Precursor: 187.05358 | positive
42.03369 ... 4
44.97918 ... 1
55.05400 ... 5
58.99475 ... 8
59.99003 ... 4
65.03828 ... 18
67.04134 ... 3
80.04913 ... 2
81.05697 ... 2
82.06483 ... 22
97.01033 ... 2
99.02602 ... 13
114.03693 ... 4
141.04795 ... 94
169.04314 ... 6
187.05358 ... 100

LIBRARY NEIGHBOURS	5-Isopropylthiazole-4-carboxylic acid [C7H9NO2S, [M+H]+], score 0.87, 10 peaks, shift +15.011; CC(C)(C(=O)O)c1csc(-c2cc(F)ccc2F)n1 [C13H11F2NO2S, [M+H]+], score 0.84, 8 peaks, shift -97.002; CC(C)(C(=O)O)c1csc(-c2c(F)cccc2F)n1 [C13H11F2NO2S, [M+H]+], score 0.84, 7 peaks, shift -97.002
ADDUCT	[M+H]+
FORMULA	C7H10N2O2S
FRAGMENTS	169.04314 C7H9N2OS+; 141.04795 C6H9N2S+; 114.03693 C5H8NS+
SMILES	CC(C)c1sc(N)nc1C(=O)O
INSTRUMENT	Orbitrap ID-X
COLLISION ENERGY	stepped or merged NCE 20/30/60
